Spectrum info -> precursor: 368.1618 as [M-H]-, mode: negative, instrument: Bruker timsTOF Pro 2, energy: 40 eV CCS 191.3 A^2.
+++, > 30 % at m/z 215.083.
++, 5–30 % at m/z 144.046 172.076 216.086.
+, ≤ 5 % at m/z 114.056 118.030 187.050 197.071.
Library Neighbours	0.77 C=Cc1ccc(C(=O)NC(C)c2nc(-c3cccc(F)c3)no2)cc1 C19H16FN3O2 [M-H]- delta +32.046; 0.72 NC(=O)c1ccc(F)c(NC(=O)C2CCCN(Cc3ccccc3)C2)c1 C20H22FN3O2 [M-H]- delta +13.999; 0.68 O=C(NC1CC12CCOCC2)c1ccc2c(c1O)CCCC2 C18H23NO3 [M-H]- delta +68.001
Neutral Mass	369.1689
Formula	C20H23N3O4
Fragments	215.083 C12H11N2O2-, 172.076 C11H10NO-, 144.046 C9H6NO-, 118.030 C7H4NO-
Smiles	CCOc1ccccc1C(=O)N1CCCC1C(=O)NCc1ccc(O)nc1
